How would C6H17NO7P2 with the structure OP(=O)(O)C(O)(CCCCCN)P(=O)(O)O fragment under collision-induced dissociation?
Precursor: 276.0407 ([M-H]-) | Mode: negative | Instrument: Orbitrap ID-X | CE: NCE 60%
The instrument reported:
62.9636:100 78.9585:11 80.9741:12 194.0579:3
